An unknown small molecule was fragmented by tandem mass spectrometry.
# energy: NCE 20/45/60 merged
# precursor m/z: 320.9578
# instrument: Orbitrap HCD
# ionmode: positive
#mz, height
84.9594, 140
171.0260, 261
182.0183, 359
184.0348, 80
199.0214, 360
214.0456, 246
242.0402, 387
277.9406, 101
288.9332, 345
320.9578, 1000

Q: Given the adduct [M+H]+, what is the neutral mass? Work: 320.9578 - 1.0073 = 319.9505 Da.
Allowing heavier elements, C14H9BrO2S fits at -0.4 ppm (RDBE 10).
Assign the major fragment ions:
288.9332 C13H6BrOS+, loss of methanol (CH4O)
277.9406 C12H7BrOS+, loss of C2H3O
242.0402 C14H10O2S+, loss of a bromine radical (Br)
214.0456 C13H10OS+, loss of CBrO
199.0214 C12H7OS+, loss of C2H3BrO
184.0348 C12H8S+, loss of C2H2BrO2
182.0183 C12H6S+, loss of C2H4BrO2
Note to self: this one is COc1cc2ccccc2c(=O)c2cc(Br)sc12, C14H9BrO2S.
